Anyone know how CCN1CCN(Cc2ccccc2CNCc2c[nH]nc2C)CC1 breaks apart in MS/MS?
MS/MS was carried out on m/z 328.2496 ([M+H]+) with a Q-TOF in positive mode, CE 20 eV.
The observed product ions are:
95.061 | 23
115.123 | 4
118.066 | 4
120.081 | 23
214.134 | 12
217.171 | 100
234.197 | 79
328.250 | 80
Ion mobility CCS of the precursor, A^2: 178.2
